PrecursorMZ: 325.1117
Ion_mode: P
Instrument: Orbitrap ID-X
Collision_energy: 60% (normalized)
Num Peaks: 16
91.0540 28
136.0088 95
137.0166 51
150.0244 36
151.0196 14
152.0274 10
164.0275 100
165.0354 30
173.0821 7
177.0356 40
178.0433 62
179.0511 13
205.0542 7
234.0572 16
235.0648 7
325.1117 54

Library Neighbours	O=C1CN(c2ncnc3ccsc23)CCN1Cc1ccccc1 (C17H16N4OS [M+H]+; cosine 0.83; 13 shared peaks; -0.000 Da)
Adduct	[M+H]+
Formula	C17H16N4OS
Fragments	178.0433 C8H8N3S+; 177.0356 C8H7N3S+; 164.0275 C7H6N3S+; 137.0166 C6H5N2S+; 136.0088 C6H4N2S+
Diagnostic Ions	91.0540 = benzyl/tropylium
Smiles	O=C1CN(c2nc3cnccc3s2)CCN1Cc1ccccc1
